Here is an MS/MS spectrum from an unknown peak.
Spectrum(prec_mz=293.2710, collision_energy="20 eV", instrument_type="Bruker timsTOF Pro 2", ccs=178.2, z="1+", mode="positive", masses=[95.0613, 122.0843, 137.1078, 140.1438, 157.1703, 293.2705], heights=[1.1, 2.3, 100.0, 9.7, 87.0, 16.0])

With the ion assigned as [M+H]+, the free molecule has mass 293.2710 - 1.0073 = 292.2637.
Formula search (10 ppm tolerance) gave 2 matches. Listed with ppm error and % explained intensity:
C14H33FN4O -0.4 ppm, 43%
C17H32N4 +3.5 ppm, 99%
Consensus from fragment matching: C17H32N4 (+3.5 ppm error, RDBE 4).
Interpretation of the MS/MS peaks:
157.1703 C9H21N2+, loss of C8H12N2
140.1438 C9H18N+, loss of C8H15N3
137.1078 C8H13N2+, loss of C9H20N2
With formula C17H32N4, the structure that explains the spectrum is CC1(C)CC(NCc2c[nH]nc2C(C)(C)C)CC(C)(C)N1.
